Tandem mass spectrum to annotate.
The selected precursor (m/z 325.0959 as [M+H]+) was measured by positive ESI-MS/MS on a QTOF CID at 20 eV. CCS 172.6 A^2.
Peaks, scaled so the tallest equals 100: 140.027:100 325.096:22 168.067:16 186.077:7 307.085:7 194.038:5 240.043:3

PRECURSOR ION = C15H18ClN2O4+
FRAGMENTS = 307.085 C15H16ClN2O3+, 194.038 C10H9ClNO+, 186.077 C8H12NO4+, 168.067 C8H10NO3+, 140.027 C7H7ClN+
NEUTRAL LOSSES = H2O (water) to 307.085
FORMULA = C15H17ClN2O4
RDBE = 8
SMILES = CC(CNC(=O)C1CC(=O)N(c2ccccc2Cl)C1)C(=O)O
